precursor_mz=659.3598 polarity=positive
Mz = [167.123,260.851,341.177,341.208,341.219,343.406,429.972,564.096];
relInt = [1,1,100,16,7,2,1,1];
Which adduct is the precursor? [2M+Na]+
Monoisotopic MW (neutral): 318.1856
Write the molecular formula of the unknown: C17H23FN4O
DBE: 8
Please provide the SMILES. CCC(CC)n1ncc(C(=O)NC(C)c2ncccc2F)c1C
Instrument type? Bruker timsTOF Pro 2
Which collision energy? 60 eV
CCS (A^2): 264.2
